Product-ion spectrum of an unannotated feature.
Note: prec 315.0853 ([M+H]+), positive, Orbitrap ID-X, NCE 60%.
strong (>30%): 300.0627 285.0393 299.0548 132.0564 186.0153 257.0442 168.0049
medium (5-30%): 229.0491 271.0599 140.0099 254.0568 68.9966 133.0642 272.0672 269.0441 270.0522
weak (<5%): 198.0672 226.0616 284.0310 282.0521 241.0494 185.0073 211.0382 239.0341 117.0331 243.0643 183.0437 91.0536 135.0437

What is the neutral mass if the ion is [M+H]+? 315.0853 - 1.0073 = 314.0780 Da.
We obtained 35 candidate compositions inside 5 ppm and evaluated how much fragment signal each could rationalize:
C12H15ClN4O4 -0.5 ppm, 99%
C15H16F2O3S -2.5 ppm, 99%
C17H14O6 -3.2 ppm, 100%
C8H16FN4O6P -3.6 ppm, 97%
C9H16ClFN4O5 -4.1 ppm, 94%
Tie-break: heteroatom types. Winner C17H14O6 (-3.2 ppm, RDBE 11); runner-up C12H15ClN4O4 needs more element kinds.
Fragments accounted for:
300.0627 C16H12O6+, loss of a methyl radical (CH3)
299.0548 C16H11O6+, loss of CH4
285.0393 C15H9O6+, loss of C2H6
271.0599 C15H11O5+, loss of C2H4O
257.0442 C14H9O5+, loss of C3H6O
Pieces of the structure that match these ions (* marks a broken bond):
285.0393 *Oc1ccc(-c2coc3cc(O)c(O*)c(O)c3c2=O)cc1
Spectrum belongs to Irisolidone (C17H14O6); structure given as c1(OC)ccc(-c2coc3cc(O)c(OC)c(O)c3c2=O)cc1.
Classification: Isoflavonoids
